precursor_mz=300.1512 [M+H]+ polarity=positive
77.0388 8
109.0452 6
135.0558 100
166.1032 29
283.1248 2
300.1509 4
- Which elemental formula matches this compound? C17H18FN3O
- Fragment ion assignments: 166.1032 C10H13FN+; 135.0558 C7H7N2O+; 77.0388 C6H5+
- Assigned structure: O=C(NC1(Cc2ccc(F)cc2)CC1)c1n[nH]c2c1CCC2
- Instrument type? Bruker timsTOF Pro 2
- CE: stepped 20/40/60 eV
- CCS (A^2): 168.7
